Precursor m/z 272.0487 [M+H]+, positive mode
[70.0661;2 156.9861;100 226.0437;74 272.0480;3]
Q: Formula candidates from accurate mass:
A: C7H8F3N3O5 (-0.7 ppm), C12H11ClFNO3 (+1.0 ppm), C10H13ClF3NS (+1.8 ppm), C11H14NO3PS (-6.6 ppm); 32 CHNOPSFCl formulas within 10 ppm
Q: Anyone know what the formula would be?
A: C12H11ClFNO3
Q: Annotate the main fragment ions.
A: 226.0437 C11H10ClFNO+, 156.9861 C7H3ClFO+
Q: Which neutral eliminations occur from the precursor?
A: CH2O2 (formic acid (or H2O + CO)) to 226.0437
Q: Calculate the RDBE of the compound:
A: 7
Q: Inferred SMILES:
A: O=C(O)C1CCCN1C(=O)c1cc(Cl)ccc1F
Q: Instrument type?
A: Bruker timsTOF Pro 2
Q: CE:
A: 20 eV
Q: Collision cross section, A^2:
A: 154.3
